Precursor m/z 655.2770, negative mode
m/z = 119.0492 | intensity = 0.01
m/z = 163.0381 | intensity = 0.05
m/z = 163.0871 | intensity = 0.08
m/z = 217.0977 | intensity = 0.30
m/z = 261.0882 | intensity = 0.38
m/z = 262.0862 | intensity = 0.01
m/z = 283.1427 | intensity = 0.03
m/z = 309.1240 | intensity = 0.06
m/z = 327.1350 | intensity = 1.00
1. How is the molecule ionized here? [2M-H]-
2. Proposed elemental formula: C18H20N2O4
3. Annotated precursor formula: C36H39N4O8-
4. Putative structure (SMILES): CN(C)C(=O)c1cccc(NC(=O)C2C3C=CC(C3)C2C(=O)O)c1
5. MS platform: Bruker timsTOF Pro 2
6. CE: stepped 20/40/60 eV
7. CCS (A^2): 246.2
